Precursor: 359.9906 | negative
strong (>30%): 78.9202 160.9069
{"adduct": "[M-H]-", "formula": "C13H16BrNO4S", "fragments": "160.9069 C4H2BrS-, 78.9202 Br-", "smiles": "C(=O)(O)CCN(CC1CCCO1)C(=O)c1sccc1Br", "instrument": "Bruker timsTOF Pro 2", "collision_energy": "40 eV", "ccs": "174.8"}
